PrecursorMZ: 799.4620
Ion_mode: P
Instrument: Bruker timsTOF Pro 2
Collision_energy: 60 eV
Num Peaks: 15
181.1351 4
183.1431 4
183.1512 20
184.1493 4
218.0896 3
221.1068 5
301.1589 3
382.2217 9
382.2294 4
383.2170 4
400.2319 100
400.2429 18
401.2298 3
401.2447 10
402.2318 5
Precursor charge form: [2M+H]+. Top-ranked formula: C21H29N5O3. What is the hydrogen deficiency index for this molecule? 10. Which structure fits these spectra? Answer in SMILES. Cc1nc2cc(O)nn2c(C)c1CCC(=O)N1CCCC(N2CCCCC2=O)C1.
